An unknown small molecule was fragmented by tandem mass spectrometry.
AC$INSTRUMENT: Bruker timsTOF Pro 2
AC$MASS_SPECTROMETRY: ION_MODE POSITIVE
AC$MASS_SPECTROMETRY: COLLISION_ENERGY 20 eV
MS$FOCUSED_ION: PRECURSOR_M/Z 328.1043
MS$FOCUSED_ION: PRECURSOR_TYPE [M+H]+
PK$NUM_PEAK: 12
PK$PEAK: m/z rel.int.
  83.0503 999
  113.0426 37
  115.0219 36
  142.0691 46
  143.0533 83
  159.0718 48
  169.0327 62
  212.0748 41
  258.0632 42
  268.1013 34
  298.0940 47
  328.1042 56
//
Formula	C15H21NO3S2
Smiles	CCc1cccc(S(=O)(=O)N2CCSC3COCCC32)c1
